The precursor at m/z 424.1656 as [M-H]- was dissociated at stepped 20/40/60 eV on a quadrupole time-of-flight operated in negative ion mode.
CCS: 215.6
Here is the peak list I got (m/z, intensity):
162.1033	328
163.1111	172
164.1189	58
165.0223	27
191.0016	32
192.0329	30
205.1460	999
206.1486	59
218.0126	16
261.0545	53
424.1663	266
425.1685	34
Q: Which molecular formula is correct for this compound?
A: C21H24ClN7O
Q: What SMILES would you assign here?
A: c1(NC(=O)N2CCn3c(C4CCCC4)nnc3C2C)cnn(-c2ccccc2Cl)c1
